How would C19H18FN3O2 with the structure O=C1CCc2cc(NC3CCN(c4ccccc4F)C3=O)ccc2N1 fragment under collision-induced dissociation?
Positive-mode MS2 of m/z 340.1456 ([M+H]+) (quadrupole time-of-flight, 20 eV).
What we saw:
mz,intensity,formula
124.0562,25,C7H7FN+
162.0793,92,
178.0668,3,C10H9FNO+
189.1027,100,C11H13N2O+
201.0665,3,C11H9N2O2+
201.1029,2,
229.0976,46,C13H13N2O2+
322.1361,9,C19H17FN3O+
340.1465,35,C19H19FN3O2+
